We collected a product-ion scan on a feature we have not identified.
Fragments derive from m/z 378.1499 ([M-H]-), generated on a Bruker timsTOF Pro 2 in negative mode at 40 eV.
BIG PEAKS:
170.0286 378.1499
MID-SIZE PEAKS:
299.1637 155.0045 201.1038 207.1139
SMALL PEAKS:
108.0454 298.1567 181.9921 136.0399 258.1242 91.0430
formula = C18H25N3O4S
smiles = CS(=O)(=O)c1cccc(NC(=O)C2CCN(C(=O)N3CCCC3)CC2)c1
name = N-(3-methanesulfonylphenyl)-1-(pyrrolidine-1-carbonyl)piperidine-4-carboxamide
